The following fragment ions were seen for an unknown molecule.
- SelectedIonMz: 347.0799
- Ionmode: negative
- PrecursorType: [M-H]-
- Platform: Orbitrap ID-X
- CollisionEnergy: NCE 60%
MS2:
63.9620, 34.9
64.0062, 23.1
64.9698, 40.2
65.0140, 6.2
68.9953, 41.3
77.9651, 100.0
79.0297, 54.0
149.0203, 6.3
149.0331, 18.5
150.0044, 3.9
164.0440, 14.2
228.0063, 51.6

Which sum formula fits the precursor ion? C13H14F3N4O2S-. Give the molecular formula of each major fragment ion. 228.0063 C5H5F3N3O2S-; 79.0297 C4H3N2-; 77.9651 NO2S-. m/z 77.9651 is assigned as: NO2S-. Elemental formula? C13H15F3N4O2S. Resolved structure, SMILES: Cn1nc(C(F)(F)F)cc1S(=O)(=O)NCCCc1ccccn1.
